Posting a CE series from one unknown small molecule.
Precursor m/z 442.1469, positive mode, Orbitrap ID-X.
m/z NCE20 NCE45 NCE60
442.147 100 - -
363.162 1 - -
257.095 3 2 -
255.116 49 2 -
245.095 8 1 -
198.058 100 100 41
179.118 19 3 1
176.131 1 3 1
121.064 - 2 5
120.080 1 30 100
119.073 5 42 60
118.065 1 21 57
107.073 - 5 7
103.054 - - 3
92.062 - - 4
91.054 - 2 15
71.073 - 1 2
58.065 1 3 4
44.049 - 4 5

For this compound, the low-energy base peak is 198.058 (C9H12NO2S+) and the high-energy base peak is 120.080 (C8H10N+).
adduct	[M+H]+
fragments	255.116 C12H19N2O2S+, 198.058 C9H12NO2S+, 179.118 C10H15N2O+, 120.080 C8H10N+, 119.073 C8H9N+, 118.065 C8H8N+, 91.054 C7H7+
formula	C19H27N3O5S2
class	Sulfanilides
name	Dofetilide
smiles	CN(CCOc1ccc(NS(C)(=O)=O)cc1)CCc1ccc(NS(C)(=O)=O)cc1
